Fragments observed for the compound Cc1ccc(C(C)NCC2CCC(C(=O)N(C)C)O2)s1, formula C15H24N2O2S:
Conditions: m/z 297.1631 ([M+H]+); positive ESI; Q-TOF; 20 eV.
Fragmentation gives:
125.0424/1.00 [C7H9S+] 156.1025/0.08 [C8H14NO2+] 173.1289/0.49 [C8H17N2O2+] 297.1638/0.03 [C15H25N2O2S+]
